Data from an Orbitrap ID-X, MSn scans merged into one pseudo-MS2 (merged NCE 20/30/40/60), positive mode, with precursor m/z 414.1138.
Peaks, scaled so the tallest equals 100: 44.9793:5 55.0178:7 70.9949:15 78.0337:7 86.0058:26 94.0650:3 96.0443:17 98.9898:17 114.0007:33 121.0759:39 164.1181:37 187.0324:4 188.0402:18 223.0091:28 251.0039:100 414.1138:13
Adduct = [M+H]+
Neutral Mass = 413.1077
Formula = C20H20ClN5OS
Precursor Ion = C20H21ClN5OS+
Fragments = 251.0039 C11H8ClN2OS+, 223.0091 C10H8ClN2S+, 188.0402 C10H8N2S+, 164.1181 C9H14N3+, 121.0759 C7H9N2+, 96.0443 C5H6NO+, 86.0058 C3H4NS+, 55.0178 C3H3O+
Smiles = O=C(Cc1csc(Nc2cccc(Cl)c2)n1)N1CCN(c2ccccn2)CC1
